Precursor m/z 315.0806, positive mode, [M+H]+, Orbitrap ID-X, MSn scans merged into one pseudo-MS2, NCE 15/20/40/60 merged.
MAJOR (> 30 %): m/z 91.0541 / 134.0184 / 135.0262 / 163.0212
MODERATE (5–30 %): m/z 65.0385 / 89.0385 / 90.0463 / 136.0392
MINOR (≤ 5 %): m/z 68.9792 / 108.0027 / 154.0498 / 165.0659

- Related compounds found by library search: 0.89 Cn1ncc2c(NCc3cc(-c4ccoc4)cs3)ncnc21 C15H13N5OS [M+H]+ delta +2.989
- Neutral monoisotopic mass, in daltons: 314.0725
- Top-ranked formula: C16H14N2O3S
- Substructure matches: amide; pyridine; furan; thiophene
- Structure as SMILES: Cn1cccc(C(=O)NCc2cc(-c3ccoc3)cs2)c1=O
